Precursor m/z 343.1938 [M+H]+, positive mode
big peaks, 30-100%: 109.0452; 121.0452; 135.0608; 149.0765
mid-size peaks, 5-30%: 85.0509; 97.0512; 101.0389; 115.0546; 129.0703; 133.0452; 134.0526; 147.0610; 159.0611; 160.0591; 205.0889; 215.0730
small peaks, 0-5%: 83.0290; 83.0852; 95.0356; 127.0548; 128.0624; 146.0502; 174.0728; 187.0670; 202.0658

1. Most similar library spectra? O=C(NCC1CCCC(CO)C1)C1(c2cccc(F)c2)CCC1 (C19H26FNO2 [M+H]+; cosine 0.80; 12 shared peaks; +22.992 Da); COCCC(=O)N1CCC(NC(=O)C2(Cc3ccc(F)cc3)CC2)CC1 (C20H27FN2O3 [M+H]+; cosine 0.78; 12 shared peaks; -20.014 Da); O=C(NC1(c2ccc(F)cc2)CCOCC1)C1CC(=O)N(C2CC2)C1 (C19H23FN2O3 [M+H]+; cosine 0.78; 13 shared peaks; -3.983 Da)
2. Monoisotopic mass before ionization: 342.1856
3. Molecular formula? C19H23FN4O
4. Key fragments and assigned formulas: 149.0765 C10H10F+; 135.0608 C9H8F+; 109.0452 C7H6F+
5. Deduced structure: O=C(Nc1ncn(C2CCCCC2)n1)C1(c2cccc(F)c2)CCC1
6. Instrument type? Bruker timsTOF Pro 2
7. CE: 60 eV
8. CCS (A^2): 189.0
